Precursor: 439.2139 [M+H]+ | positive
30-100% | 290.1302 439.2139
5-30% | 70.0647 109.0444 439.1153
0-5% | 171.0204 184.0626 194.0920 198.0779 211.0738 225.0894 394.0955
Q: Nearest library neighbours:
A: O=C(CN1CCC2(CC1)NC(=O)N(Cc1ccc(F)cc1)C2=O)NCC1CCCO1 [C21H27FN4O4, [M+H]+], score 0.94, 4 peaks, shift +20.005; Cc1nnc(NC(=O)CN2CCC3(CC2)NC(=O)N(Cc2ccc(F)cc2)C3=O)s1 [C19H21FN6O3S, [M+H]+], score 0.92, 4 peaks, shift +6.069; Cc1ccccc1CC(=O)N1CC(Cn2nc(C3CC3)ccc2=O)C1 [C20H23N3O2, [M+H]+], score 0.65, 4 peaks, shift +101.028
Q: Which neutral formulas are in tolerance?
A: C24H27FN4O3 (-0.2 ppm), C14H33F2N4O7P (+2.6 ppm), C19H36ClFN4S2 (+2.8 ppm), C12H31FN6O10 (-4.4 ppm), C16H31F5N4O2S (-4.9 ppm); 71 CHNOPSFCl formulas within 5 ppm
Q: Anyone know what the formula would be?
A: C24H27FN4O3
Q: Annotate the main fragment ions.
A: 290.1302 C15H17FN3O2+, 194.0920 C9H12N3O2+, 109.0444 C7H6F+, 70.0647 C4H8N+
Q: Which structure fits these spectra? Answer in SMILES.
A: O=C(CN1CCC2(CC1)NC(=O)N(Cc1ccc(F)cc1)C2=O)NCCc1ccccc1
Q: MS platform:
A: Orbitrap ID-X
Q: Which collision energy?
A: NCE 20/45/60 merged
